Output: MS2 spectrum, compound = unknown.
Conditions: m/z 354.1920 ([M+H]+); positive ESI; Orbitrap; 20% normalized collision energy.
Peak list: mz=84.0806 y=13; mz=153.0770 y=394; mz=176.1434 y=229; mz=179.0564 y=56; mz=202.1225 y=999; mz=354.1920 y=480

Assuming [M+H]+, subtracting the adduct gives 354.1920 - 1.0073 = 353.1847 Da for the neutral.
Formula: C19H23N5O2, -1.3 ppm, RDBE 11 (one of 18 candidates at 5 ppm).
Fragment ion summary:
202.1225 C13H16NO+, loss of C6H8N4O
179.0564 C7H7N4O2+, loss of C12H17N
176.1434 C12H18N+, loss of C7H6N4O2
153.0770 C6H9N4O+, loss of C13H15NO
Substructures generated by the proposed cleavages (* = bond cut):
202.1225 *C(=O)N1CCCC1(C)Cc1ccccc1
179.0564 *C(=O)Nc1ccc(C(=O)NC)nn1
176.1434 *N1CCCC1(C)Cc1ccccc1
153.0770 *Nc1ccc(C(=O)NC)nn1
Assigned: 6-[(2-benzyl-2-methylpyrrolidine-1-carbonyl)amino]-N-methylpyridazine-3-carboxamide / C19H23N5O2 / c1ccc(CC2(C)CCCN2C(=O)Nc2ccc(C(=O)NC)nn2)cc1
